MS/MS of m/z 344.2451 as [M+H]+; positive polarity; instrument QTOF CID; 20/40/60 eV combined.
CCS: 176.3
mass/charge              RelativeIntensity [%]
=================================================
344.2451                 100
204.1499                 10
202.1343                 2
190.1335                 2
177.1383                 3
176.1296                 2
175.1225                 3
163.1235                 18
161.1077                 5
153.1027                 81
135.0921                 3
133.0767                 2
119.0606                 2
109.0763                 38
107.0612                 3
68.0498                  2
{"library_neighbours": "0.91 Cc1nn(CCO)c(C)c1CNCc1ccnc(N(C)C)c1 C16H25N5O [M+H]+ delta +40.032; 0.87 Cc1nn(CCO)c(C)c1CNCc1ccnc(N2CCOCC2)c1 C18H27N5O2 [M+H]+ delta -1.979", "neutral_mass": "343.2372", "formula": "C19H29N5O", "fragments": "163.1235 C10H15N2+, 153.1027 C8H13N2O+, 109.0763 C6H9N2+", "smiles": "Cc1nn(CCO)c(C)c1CNCc1ccnc(N2CCCCC2)c1"}
